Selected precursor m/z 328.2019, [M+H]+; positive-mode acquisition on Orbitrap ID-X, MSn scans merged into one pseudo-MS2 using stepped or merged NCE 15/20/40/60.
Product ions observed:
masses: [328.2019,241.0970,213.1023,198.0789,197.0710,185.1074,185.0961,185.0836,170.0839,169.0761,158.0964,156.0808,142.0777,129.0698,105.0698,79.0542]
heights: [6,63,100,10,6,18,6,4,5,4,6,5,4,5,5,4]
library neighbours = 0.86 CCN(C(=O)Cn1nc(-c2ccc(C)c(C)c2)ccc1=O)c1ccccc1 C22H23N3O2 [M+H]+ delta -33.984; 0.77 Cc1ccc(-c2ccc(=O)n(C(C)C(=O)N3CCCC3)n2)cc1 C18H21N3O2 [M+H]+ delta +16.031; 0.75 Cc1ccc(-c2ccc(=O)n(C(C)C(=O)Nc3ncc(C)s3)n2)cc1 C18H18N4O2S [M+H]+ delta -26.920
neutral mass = 327.1947
candidate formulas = C19H25N3O2 (-0.2 ppm), C11H27ClFN7O (-1.0 ppm), C13H31Cl2N5 (-3.1 ppm); 13 CHNOPSFCl formulas within 5 ppm
formula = C19H25N3O2
precursor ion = C19H26N3O2+
fragments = 241.0970 C14H13N2O2+, 213.1023 C13H13N2O+, 185.1074 C12H13N2+
name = 2-[3-(3,4-dimethylphenyl)-6-oxo-1,6-dihydropyridazin-1-yl]-N-(3-methylbutyl)acetamide
smiles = c1cc(=O)n(CC(=O)NCCC(C)C)nc1-c1ccc(C)c(C)c1
